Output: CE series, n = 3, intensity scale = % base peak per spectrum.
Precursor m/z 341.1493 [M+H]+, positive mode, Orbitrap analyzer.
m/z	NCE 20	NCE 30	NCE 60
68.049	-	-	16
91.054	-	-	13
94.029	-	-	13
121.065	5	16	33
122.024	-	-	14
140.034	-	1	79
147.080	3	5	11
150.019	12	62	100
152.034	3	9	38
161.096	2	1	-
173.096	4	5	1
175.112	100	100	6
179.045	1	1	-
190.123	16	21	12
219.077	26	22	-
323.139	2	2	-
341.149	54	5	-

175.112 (C12H15O+) is most intense at low collision energy but is overtaken by 150.019 (C7H4NO3+) at high collision energy.
Main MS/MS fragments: 219.077 C11H11N2O3+, 190.123 C12H16NO+, 175.112 C12H15O+, 152.034 C7H6NO3+, 150.019 C7H4NO3+, 147.080 C10H11O+, 122.024 C6H4NO2+, 121.065 C8H9O+
Provide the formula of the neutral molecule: C19H20N2O4
Output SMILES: COc1cccc(CC2CCCN2C(=O)c2cncc(C(=O)O)c2)c1
